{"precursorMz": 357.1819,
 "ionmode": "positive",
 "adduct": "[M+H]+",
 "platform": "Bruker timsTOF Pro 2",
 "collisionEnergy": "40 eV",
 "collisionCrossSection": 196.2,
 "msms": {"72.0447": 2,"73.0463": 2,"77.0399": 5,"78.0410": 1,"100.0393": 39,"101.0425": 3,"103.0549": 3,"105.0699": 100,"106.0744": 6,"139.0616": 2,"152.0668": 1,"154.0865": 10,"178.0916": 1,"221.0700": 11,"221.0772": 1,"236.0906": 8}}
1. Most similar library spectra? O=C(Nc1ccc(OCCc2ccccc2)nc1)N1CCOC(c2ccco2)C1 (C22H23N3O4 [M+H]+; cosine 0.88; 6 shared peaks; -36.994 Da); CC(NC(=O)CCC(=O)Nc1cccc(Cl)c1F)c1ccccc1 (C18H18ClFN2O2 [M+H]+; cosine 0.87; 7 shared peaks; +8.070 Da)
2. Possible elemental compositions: C18H29O5P (-1.8 ppm), C20H24N2O4 (+2.9 ppm), C20H27ClF2O (+7.8 ppm), C17H34ClFS2 (-7.9 ppm); 58 CHNOPSFCl formulas within 10 ppm
3. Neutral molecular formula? C20H24N2O4
4. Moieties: amide, methoxy, benzene ring
5. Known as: N-(2,5-dimethoxyphenyl)-N'-(1-phenylethyl)butanediamide
6. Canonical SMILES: COc1ccc(OC)c(NC(=O)CCC(=O)NC(C)c2ccccc2)c1
